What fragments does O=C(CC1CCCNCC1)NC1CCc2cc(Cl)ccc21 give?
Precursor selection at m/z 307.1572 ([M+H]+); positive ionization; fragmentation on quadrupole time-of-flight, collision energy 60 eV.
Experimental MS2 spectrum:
89.0396 2
96.0819 12
115.0548 82
116.0626 100
149.0158 4
151.0315 49
